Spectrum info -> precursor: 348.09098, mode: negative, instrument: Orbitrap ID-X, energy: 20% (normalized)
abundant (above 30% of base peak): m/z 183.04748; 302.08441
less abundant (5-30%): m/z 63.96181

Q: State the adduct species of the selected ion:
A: [M+HCOO]-
Q: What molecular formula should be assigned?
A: C16H17NO3S
Q: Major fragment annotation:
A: 302.08441 C16H16NO3S-; 63.96181 O2S-
Q: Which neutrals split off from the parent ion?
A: CH2O2 (formic acid from the adduct) to 302.08441
Q: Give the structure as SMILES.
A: c1ccc(NC(=O)CS(=O)(=O)Cc2ccc(C)cc2)cc1
